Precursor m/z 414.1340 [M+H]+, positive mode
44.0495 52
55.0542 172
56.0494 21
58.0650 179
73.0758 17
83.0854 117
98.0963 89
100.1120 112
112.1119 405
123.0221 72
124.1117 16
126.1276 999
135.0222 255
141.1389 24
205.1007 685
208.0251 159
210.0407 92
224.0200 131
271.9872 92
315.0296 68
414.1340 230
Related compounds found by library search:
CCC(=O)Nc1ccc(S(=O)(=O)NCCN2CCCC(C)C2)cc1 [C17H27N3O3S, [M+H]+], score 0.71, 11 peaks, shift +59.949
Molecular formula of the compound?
C18H27N3O2S3
Major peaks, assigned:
205.1007 C8H17N2O2S+, 126.1276 C8H16N+, 112.1119 C7H14N+
Structure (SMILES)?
c1(S(=O)(=O)NCCN2CCCCC2C)ccc(-c2nc(C(C)C)cs2)s1
Structure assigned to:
N-[2-(2-METHYLPIPERIDIN-1-YL)ETHYL]-5-[4-(PROPAN-2-YL)-1,3-THIAZOL-2-YL]THIOPHENE-2-SULFONAMIDE
Instrument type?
Orbitrap ID-X
Collision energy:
NCE 45
